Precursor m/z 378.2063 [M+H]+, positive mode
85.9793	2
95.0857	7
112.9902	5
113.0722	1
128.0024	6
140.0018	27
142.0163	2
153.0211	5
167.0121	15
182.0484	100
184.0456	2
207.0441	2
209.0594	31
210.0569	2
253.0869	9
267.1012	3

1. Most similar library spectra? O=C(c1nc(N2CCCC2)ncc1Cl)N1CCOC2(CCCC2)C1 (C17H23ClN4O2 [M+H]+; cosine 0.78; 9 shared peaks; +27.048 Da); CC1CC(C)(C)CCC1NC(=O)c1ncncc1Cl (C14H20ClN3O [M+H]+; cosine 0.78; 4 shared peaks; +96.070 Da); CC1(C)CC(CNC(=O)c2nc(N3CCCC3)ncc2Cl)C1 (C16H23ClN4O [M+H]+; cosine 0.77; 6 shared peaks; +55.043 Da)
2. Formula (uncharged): C19H28ClN5O
3. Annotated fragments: 209.0594 C9H10ClN4+; 182.0484 C8H9ClN3+; 140.0018 C5H3ClN3+
4. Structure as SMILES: CN1CCN(C(=O)c2nc(N3CCCC3)ncc2Cl)C2(CCCCC2)C1
5. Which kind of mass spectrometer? Bruker timsTOF Pro 2
6. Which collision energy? 60 eV
7. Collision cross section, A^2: 192.4
